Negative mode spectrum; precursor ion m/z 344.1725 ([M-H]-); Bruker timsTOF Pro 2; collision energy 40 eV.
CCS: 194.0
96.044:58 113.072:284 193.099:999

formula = C17H23N5O3
smiles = CCc1cc(NC(=O)N2CCCC2C(=O)NCc2ccco2)n(C)n1
